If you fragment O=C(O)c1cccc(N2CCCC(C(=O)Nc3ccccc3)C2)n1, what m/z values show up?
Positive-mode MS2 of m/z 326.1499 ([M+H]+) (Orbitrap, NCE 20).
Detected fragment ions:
Mz 233.0920 Int 100 C12H13N2O3+
Mz 326.1496 Int 48 C18H20N3O3+
Mz 205.0971 Int 23 C11H13N2O2+
Mz 308.1393 Int 12 C18H18N3O2+
Mz 280.1444 Int 5 C17H18N3O+
